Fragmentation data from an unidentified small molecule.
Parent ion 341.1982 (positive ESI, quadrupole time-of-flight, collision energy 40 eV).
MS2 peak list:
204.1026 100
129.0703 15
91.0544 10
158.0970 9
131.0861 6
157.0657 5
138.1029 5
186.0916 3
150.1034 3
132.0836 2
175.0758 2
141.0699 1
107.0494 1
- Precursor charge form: [M+H]+
- Determine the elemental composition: C19H24N4O2
- Can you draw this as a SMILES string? O=C(O)C1CN(Cc2nnc3n2CCCCC3)CC1c1ccccc1
